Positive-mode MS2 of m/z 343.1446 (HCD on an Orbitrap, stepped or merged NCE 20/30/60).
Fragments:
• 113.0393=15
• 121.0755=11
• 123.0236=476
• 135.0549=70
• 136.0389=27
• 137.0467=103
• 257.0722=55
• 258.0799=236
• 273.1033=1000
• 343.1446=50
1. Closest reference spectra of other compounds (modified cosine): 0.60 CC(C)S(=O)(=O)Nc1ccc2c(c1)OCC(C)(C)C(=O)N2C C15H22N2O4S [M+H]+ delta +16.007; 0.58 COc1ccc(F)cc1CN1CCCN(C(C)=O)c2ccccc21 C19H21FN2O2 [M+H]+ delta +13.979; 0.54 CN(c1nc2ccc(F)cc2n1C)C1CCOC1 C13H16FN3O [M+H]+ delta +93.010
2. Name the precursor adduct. [M+H]+
3. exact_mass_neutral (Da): 342.1380
4. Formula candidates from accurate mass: C13H20FN6O2P (+1.1 ppm), C17H21F3N2S (-1.3 ppm), C19H19FN2O3 (-1.9 ppm), C20H23O3P (-3.4 ppm), C13H25Cl2FN4O (-4.7 ppm); 35 CHNOPSFCl formulas within 5 ppm
5. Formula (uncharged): C19H19FN2O3
6. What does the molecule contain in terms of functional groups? amide, lactam, benzene ring, aryl fluoride
7. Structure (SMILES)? CN1C(=O)C(C)(C)COc2cc(NC(=O)c3cccc(F)c3)ccc21
